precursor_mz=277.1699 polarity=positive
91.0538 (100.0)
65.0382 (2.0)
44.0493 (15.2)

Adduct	[M+H]+
Candidate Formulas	C19H20N2 (-0.1 ppm), C11H24N4O2S (+2.3 ppm), C6H19F3N8O (-2.8 ppm); 6 CHNOPSFCl formulas within 5 ppm
Formula	C19H20N2
Fragments	91.0538 C7H7+, 44.0493 C2H6N+
Diagnostic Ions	91.0538 = benzyl/tropylium
Class	N-alkylindoles
Name	Mebhydrolin
Smiles	CN1CCc2c(c3ccccc3n2Cc2ccccc2)C1
Instrument	Orbitrap ID-X
Collision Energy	60% (normalized)
